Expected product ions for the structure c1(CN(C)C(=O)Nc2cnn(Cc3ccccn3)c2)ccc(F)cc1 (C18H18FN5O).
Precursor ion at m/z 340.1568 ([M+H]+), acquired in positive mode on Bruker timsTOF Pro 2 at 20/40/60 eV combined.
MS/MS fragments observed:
65.039=5  83.029=3  92.050=83(C6H6N+)  109.045=33(C7H6F+)  140.087=2(C8H11FN+)  158.072=2(C9H8N3+)  201.078=100(C10H9N4O+)  309.115=10(C17H14FN4O+)  340.157=57(C18H19FN5O+)
